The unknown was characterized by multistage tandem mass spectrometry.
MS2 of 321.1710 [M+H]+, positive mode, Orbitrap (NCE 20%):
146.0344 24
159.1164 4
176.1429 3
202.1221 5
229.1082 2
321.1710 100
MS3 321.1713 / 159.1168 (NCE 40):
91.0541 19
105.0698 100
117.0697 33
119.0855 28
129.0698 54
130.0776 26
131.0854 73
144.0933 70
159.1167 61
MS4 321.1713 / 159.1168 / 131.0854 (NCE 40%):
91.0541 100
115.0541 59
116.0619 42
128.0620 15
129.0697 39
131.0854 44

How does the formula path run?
C19H21N4O+, minus C7H6N4O gives C12H15+, minus C2H4 gives C10H11+
Formula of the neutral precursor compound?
C19H20N4O
Structure, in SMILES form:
c1ccc(C)c(C2CCN(C(=O)c3ccc4n[nH]nc4c3)CC2)c1
